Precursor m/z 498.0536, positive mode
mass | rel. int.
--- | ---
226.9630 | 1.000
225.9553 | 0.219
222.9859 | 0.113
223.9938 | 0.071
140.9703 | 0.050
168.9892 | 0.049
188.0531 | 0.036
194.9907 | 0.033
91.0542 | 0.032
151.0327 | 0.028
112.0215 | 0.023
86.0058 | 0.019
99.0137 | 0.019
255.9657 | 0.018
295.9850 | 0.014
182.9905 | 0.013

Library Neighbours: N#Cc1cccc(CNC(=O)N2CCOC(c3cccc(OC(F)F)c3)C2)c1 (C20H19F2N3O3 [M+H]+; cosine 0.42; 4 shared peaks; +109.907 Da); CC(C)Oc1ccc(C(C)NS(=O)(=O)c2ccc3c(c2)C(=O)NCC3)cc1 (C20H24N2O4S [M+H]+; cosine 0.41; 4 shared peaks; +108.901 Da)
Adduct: [M]+
Formula: C24H21ClN3OS3+
Fragments: 91.0542 C7H7+
Groups: aniline nitrogen; thioether; benzene ring; thiazole; aryl chloride
Smiles: c1c(Cl)ccc2c1SC(=c1sc(=Cc3scc[n+]3Cc3ccccc3)n(CC)c1=O)N2C
Instrument: Orbitrap ID-X
Collision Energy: 60% (normalized)
